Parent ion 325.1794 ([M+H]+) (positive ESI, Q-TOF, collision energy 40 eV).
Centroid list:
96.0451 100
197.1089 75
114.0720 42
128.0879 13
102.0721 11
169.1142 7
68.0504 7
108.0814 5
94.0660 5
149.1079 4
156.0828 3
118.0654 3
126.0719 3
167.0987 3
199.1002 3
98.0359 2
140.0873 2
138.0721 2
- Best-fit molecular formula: C14H21FN6O2
- Give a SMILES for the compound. Cc1cc(CN2CC(F)CC2CN(C)Cc2nc(=O)[nH][nH]2)on1
